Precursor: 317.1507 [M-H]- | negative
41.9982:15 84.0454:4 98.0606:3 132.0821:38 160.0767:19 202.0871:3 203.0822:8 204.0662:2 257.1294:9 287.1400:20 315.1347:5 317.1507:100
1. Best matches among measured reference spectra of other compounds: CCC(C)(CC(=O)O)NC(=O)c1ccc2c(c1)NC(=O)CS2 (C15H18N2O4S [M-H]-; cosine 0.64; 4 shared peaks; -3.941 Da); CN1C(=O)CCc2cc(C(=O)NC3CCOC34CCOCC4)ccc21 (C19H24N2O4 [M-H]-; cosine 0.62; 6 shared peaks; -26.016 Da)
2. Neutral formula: C17H22N2O4
3. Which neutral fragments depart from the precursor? CH2O (formaldehyde) to 287.1400
4. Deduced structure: O=C(NC1(CO)CCOCC1)c1cccc(N2CCCC2=O)c1
5. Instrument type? Orbitrap ID-X, MSn scans merged into one pseudo-MS2
6. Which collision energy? NCE 20/40/45/60 merged
